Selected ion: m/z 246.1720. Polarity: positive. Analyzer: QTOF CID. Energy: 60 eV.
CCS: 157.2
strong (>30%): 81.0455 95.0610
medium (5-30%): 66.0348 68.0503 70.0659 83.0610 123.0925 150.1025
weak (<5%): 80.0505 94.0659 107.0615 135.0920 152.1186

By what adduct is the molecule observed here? [M+H]+. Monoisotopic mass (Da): 245.1640. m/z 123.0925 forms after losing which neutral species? C6H9N3. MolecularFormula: C13H19N5. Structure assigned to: 1-[(3-methyl-1H-pyrazol-4-yl)methyl]-3-(1H-pyrazol-5-yl)piperidine. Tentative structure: Cc1n[nH]cc1CN1CCCC(c2ccn[nH]2)C1.
